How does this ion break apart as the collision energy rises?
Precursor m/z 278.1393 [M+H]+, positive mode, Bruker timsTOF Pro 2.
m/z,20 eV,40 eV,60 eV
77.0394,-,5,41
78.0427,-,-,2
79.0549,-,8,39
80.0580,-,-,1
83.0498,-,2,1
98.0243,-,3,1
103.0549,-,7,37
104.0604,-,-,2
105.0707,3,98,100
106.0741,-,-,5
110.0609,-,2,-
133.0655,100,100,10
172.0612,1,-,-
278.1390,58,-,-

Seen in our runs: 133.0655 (C9H9O+) tops the low-energy scan, 105.0707 (C8H9+) tops the high-energy scan.
FRAGMENTS	133.0655 C9H9O+; 105.0707 C8H9+; 103.0549 C8H7+; 79.0549 C6H7+; 77.0394 C6H5+
FORMULA	C15H19NO4
SMILES	Cc1cccc(C)c1C(=O)N1CCC(O)(C(=O)O)CC1
